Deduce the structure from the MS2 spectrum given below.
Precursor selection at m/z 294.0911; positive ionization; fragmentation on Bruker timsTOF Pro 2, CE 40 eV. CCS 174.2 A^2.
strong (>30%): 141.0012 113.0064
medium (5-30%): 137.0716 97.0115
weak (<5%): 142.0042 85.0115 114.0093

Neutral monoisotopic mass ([M+H]+): 294.0911 - 1.0073 = 293.0838 Da
Tolerance 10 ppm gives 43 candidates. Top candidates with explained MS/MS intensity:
C13H15N3O3S +1.4 ppm, 100%
C10H16FN3O4S -2.5 ppm, 100%
C8H10F3N7O2 -3.4 ppm, 100%
C10H13F2N3O5 +5.1 ppm, 100%
On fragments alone C13H15N3O3S and C8H10F3N7O2 are a draw. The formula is C13H15N3O3S (+1.4 ppm, RDBE 8).
Top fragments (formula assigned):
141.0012 C6H5O2S+, loss of C7H11N3O
137.0716 C7H9N2O+, loss of C6H7NO2S
113.0064 C5H5OS+, loss of C8H11N3O2
97.0115 C5H5S+, loss of C8H11N3O3
85.0115 C4H5S+, loss of C9H11N3O3
Output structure CCCc1cc(C(=O)NCc2ccc(C(=O)O)s2)[nH]n1, formula C13H15N3O3S.
